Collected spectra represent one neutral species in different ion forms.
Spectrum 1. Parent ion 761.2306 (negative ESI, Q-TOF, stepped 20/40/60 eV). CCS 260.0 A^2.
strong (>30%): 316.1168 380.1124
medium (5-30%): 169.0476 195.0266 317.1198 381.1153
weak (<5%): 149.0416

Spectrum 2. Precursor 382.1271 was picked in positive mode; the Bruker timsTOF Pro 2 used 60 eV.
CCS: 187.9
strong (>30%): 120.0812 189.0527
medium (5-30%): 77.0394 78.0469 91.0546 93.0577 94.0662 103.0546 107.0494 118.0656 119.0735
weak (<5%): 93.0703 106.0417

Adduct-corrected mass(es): 381.1189 from 761.2306 as [2M-H]-, 381.1198 from 382.1271 as [M+H]+.
Question: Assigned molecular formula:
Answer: C19H18F3NO4
Question: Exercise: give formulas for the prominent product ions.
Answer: from the [M+H]+ precursor, 189.0527 C9H8F3O+; 120.0812 C8H10N+; 118.0656 C8H8N+; 103.0546 C8H7+; 91.0546 C7H7+
Question: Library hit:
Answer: 2-(3-{2-[3-(2,2,2-trifluoroethoxy)phenyl]acetamido}phenyl)propanoic acid
Question: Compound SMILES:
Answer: CC(C(=O)O)c1cccc(NC(=O)Cc2cccc(OCC(F)(F)F)c2)c1
